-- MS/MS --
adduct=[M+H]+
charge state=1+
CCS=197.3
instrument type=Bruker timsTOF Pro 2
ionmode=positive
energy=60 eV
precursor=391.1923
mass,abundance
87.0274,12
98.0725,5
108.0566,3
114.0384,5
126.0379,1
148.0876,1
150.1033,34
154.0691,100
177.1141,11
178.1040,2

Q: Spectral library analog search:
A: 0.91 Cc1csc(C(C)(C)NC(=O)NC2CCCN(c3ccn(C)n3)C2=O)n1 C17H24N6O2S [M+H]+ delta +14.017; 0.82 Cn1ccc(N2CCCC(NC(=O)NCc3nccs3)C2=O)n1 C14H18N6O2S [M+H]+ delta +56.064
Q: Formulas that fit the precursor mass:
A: C18H26N6O2S (+3.1 ppm), C10H22F4N10O2 (-3.4 ppm), C13H26F4N6OS (+6.5 ppm), C16H32ClFO7 (+7.6 ppm), C20H35ClOS2 (+8.3 ppm); 94 CHNOPSFCl formulas within 10 ppm
Q: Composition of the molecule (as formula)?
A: C18H26N6O2S
Q: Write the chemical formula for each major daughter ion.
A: 177.1141 C9H13N4+; 154.0691 C8H12NS+; 150.1033 C8H12N3+; 114.0384 C5H8NS+; 98.0725 C4H8N3+
Q: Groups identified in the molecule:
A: lactam; urea; pyrazole; thiazole
Q: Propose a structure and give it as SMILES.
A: Cc1nc(C(C)(C)NC(=O)NC2CCCN(c3ccn(C)n3)C2=O)sc1C
